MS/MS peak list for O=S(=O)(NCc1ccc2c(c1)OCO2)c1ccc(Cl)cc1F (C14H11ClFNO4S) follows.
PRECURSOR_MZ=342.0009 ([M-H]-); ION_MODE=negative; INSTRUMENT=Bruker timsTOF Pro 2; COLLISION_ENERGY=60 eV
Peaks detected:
mass/charge	63.9623	64.9703	77.9642	91.0190	93.0340	108.9848	111.0002	118.0292	120.0461	121.0303	122.9872	128.9921
rel_int	8	13	5	26	17	100	66	26	11	5	12	91
label	O2S-	HO2S-	NO2S-	C6H3O-	C6H5O-	C6H2Cl-	C6H4Cl-	C7H4NO-	-	-	-	C6H3ClF-
CCS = 172.4
